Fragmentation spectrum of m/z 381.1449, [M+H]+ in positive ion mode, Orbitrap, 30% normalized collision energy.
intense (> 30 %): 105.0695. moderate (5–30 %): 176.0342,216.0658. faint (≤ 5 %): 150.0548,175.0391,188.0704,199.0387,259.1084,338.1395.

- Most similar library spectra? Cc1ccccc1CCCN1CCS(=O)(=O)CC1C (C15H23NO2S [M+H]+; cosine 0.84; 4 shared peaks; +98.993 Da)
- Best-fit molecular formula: C21H20N2O5
- Elemental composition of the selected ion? C21H21N2O5+
- Double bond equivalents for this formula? 13
- Anyone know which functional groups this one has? ester; urea; benzene ring
- Identity: 2-phenylethyl 4-(1,3-benzodioxol-5-yl)-6-methyl-2-oxo-1,2,3,4-tetrahydropyrimidine-5-carboxylate
- Connectivity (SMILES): CC1=C(C(=O)OCCc2ccccc2)C(c2ccc3c(c2)OCO3)NC(=O)N1
